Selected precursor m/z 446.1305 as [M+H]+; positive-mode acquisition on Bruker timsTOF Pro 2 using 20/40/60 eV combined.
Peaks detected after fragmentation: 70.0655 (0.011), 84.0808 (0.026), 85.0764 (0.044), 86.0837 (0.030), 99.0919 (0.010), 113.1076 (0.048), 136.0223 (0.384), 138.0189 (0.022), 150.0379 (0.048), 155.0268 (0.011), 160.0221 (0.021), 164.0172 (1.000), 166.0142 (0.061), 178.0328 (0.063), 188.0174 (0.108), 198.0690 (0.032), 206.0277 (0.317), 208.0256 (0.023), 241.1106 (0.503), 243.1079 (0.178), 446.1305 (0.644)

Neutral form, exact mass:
445.1227
Possible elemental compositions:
C22H24ClN3O3S (+1.2 ppm), C16H25F2NO9S (+3.2 ppm), C20H15N9O4 (-3.3 ppm); 256 CHNOPSFCl formulas within 10 ppm
Which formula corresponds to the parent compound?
C22H24ClN3O3S
Annotate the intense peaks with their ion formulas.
241.1106 C12H18ClN2O+, 206.0277 C10H8NO2S+, 188.0174 C10H6NOS+, 164.0172 C8H6NOS+, 136.0223 C7H6NS+
Which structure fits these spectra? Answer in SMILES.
O=C1Nc2ccccc2SC1CC(=O)N1CCN(CCOc2ccccc2Cl)CC1
